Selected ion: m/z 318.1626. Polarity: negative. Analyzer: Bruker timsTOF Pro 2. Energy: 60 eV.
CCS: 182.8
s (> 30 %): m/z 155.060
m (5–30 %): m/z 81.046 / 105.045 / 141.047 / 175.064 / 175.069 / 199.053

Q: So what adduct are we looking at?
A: [M-H]-
Q: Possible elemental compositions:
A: C17H22FN3O2 (+0.8 ppm), C14H23F2N3O3 (-2.7 ppm), C11H24F3N3O4 (-6.3 ppm); 22 CHNOPSFCl formulas within 10 ppm
Q: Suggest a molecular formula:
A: C17H22FN3O2
Q: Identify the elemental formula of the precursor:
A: C17H21FN3O2-
Q: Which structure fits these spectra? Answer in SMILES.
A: CCOC(CC)C(=O)NCc1ccc(-n2ccnc2C)c(F)c1
Q: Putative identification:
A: 2-ethoxy-N-{[3-fluoro-4-(2-methyl-1H-imidazol-1-yl)phenyl]methyl}butanamide
